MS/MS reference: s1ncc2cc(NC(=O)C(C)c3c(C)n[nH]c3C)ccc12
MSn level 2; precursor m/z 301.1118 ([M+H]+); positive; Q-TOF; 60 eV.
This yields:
m/z 123.0919: 1.00 <C7H11N2+>
m/z 82.0650: 0.23
m/z 68.0497: 0.16
m/z 83.0704: 0.12
m/z 67.0417: 0.11
m/z 97.0760: 0.09 <C5H9N2+>
m/z 80.0497: 0.08 <C5H6N+>
m/z 118.0529: 0.07 <C7H6N2+>
